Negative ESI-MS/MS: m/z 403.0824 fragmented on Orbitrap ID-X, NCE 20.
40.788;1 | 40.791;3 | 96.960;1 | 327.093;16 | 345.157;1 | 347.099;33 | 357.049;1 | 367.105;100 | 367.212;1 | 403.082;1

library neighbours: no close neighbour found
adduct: [M+Cl]-
candidate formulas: C13H19F3N4O3S (0.0 ppm), C11H13F5N8O (-0.7 ppm), C16H21FN4OS2 (-2.9 ppm), C23H19ClF2 (-3.6 ppm); 59 CHNOPSFCl formulas within 5 ppm
formula: C13H19F3N4O3S
fragments: 367.105 C13H18F3N4O3S-, 347.099 C13H17F2N4O3S-, 327.093 C13H16FN4O3S-
smiles: Cc1nn(CC(F)(F)F)cc1C(=O)N1CCCC(CS(N)(=O)=O)C1
